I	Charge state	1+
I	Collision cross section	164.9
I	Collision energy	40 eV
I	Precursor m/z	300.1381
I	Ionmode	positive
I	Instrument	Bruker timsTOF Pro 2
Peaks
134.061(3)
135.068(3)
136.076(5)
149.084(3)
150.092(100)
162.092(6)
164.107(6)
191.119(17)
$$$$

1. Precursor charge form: [M+H]+
2. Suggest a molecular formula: C13H21N3O3S
3. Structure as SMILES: COc1cccc(N2CCN(S(=O)(=O)N(C)C)CC2)c1
